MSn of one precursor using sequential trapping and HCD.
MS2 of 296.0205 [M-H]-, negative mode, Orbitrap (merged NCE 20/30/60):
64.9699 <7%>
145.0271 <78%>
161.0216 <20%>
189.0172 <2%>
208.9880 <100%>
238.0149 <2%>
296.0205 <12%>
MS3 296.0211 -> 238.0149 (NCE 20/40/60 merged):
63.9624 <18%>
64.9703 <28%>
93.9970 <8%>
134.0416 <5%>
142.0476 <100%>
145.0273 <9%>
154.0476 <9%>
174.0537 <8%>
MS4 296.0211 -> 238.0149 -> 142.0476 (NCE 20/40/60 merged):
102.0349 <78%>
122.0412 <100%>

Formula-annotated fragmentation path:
C10H9F3NO4S- -(C2H2O2)-> C8H7F3NO2S-
Assigned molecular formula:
C10H10F3NO4S
Molecular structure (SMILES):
CN(CC(=O)O)S(=O)(=O)c1ccc(C(F)(F)F)cc1
